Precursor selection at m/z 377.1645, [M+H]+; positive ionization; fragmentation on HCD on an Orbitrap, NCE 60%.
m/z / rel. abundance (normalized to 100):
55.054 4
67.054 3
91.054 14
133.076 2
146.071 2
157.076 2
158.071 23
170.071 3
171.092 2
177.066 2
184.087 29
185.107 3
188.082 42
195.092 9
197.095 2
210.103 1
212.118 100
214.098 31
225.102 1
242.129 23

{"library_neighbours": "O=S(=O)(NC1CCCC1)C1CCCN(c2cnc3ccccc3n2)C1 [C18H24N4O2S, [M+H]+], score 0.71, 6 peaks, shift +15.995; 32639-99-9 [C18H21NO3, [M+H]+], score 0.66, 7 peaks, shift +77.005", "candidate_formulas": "C18H24N4O3S (+0.8 ppm), C19H17FN8 (+3.2 ppm), C14H23F2N6O2P (-4.2 ppm), C17H28O7S (+4.4 ppm), C11H21FN10O2S (+4.9 ppm); 51 CHNOPSFCl formulas within 5 ppm", "formula": "C18H24N4O3S", "smiles": "S(=O)(=O)(C1CC1)N(C)C1CCCN(c2nc3c(cc2C#N)COCC3)C1"}
